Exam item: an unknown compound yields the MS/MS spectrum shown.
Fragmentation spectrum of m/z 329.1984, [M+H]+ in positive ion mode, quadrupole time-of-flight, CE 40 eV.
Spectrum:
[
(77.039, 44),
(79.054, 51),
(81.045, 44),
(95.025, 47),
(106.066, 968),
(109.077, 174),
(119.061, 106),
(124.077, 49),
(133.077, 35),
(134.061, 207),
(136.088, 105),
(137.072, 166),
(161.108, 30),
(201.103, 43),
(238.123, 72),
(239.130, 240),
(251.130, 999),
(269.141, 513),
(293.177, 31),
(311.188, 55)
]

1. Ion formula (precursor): C18H25N4O2+
2. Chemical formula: C18H24N4O2
3. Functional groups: amide; pyridine; pyrazole
4. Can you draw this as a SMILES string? Cc1cnc(C(=O)NC2CCOC2c2ccnn2C(C)C)cc1C
5. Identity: rac-4,5-dimethyl-N-[(2R,3R)-2-[1-(propan-2-yl)-1H-pyrazol-5-yl]oxolan-3-yl]pyridine-2-carboxamide
